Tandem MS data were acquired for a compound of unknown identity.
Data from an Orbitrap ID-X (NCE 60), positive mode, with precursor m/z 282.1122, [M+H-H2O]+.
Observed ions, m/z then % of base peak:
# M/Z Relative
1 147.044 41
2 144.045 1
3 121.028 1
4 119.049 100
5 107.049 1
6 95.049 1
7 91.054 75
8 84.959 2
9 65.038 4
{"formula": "C17H17NO4", "class": "Phenylpropanoids and polyketides > Cinnamic acids and derivatives > Hydroxycinnamic acids and derivatives", "name": "N-trans-p-Coumaroyloctopamine", "smiles": "O=C(C=Cc1ccc(O)cc1)NCC(O)c1ccc(O)cc1"}
